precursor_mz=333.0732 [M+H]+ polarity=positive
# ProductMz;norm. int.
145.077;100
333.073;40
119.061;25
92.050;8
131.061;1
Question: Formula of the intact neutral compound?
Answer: C16H16N2O2S2
Question: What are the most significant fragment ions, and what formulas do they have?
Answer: 145.077 C9H9N2+; 119.061 C7H7N2+
Question: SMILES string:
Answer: Cc1cccn2cc(CSc3ccccc3S(C)(=O)=O)nc12
Question: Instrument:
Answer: Bruker timsTOF Pro 2
Question: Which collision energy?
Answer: 20/40/60 eV combined
Question: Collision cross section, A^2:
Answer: 169.1
